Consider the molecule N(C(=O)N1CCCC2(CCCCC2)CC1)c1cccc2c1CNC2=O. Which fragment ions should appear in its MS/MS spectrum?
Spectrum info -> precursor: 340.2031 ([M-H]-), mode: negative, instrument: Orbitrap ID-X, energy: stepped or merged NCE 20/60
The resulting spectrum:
41.9981 73; 145.0402 58; 147.0559 79
173.0350 468; 340.2031 1000
